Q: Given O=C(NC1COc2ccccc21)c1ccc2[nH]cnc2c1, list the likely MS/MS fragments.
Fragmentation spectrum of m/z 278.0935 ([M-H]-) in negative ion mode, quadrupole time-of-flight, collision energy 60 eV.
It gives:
93.0351:11[C6H5O-] 107.0511:6[C7H7O-] 115.0302:26[C7H3N2-] 117.0456:12[C7H5N2-] 142.0411:100[C8H4N3-]
CCS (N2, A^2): 169.6
